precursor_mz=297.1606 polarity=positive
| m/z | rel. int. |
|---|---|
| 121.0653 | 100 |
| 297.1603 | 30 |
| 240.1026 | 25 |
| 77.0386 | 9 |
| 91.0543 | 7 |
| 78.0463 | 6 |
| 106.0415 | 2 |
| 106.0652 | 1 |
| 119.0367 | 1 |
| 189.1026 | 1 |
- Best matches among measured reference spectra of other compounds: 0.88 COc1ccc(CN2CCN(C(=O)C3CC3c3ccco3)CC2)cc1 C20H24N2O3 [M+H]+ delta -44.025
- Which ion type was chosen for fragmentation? [M+H]+
- Predicted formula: C18H20N2O2
- Main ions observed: 240.1026 C15H14NO2+, 121.0653 C8H9O+, 91.0543 C7H7+, 78.0463 C6H6+, 77.0386 C6H5+
- Which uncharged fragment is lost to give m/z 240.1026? C3H7N
- Which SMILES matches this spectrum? C=CCNC(=O)c1ccc(NCc2ccc(OC)cc2)cc1
- Proper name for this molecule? 4-{[(4-methoxyphenyl)methyl]amino}-N-(prop-2-en-1-yl)benzamide
- Instrument: Bruker timsTOF Pro 2
- CE: 20/40/60 eV combined
- CCS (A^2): 180.1
